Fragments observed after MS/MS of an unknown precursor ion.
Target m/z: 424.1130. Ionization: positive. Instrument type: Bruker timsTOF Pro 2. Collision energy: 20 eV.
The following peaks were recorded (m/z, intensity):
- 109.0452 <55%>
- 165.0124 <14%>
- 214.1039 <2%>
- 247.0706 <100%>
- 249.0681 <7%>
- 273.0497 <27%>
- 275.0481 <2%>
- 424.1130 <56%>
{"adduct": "[M+H]+", "formula": "C22H18FN3O3S", "smiles": "Cc1nn(Cc2ccc(F)cc2)c2sc(C(=O)NC(C(=O)O)c3ccccc3)cc12", "name": "(2S)-2-({1-[(4-fluorophenyl)methyl]-3-methyl-1H-thieno[2,3-c]pyrazol-5-yl}formamido)-2-phenylacetic acid"}
